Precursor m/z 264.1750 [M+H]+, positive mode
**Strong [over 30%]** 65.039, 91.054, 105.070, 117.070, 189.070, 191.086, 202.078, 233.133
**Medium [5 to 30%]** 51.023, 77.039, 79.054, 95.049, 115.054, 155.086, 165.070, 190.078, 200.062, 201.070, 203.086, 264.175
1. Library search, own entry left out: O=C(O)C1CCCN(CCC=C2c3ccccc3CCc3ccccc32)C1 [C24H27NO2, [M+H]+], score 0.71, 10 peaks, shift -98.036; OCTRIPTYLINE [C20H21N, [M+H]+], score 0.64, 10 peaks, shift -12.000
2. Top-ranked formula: C19H21N
3. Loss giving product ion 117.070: C10H13N
4. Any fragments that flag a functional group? 91.054 = benzyl/tropylium, 77.039 = phenyl
5. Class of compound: Dibenzocycloheptenes
6. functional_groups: secondary amine; benzene ring
7. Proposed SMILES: CNCCC=C1c2ccccc2CCc2ccccc21
8. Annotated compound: nortriptyline
9. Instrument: Orbitrap ID-X, MSn scans merged into one pseudo-MS2
10. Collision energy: merged NCE 20/30/40/60
